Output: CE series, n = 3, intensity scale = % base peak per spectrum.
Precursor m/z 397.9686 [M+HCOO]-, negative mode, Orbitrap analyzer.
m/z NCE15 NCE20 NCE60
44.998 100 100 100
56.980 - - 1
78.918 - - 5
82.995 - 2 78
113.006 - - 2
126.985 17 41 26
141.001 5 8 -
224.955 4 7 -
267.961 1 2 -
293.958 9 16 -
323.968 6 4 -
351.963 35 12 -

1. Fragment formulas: 351.963 C14H11BrNO3S-, 126.985 C5H3O2S-, 44.998 CHO2-
2. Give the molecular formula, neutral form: C14H12BrNO3S
3. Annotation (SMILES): O=C(COC(=O)c1ccsc1)NCc1ccc(Br)cc1
